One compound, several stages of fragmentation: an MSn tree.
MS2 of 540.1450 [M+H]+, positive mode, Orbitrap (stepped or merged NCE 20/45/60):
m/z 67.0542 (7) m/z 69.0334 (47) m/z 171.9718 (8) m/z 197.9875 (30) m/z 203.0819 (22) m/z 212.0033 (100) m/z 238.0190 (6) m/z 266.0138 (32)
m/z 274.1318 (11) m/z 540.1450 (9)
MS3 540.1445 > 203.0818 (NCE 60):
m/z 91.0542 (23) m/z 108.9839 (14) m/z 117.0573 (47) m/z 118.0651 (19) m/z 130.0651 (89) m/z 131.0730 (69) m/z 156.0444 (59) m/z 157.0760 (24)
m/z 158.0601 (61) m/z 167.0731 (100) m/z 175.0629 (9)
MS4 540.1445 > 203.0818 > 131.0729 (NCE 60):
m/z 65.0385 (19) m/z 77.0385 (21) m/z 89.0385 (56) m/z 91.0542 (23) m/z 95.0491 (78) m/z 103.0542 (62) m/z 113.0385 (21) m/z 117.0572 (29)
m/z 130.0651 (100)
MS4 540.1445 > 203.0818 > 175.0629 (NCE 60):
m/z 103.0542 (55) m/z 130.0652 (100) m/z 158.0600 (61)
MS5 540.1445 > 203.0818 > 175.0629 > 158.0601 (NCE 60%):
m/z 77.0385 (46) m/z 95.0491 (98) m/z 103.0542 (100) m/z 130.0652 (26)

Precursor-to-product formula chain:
C28H28Cl2N3O4+ -(C17H17Cl2NO2)-> C11H11N2O2+ -(C2H2NO2)-> C9H9N+
C28H28Cl2N3O4+ -(C17H17Cl2NO2)-> C11H11N2O2+ -(CH2N)-> C10H9NO2+ -(HO)-> C10H8NO+
- Composition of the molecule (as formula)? C28H27Cl2N3O4
- Structural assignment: Cn1cc(C(=O)O)c2ccc(N3CCC(OCc4c(-c5c(Cl)cccc5Cl)noc4C4CC4)CC3)cc21
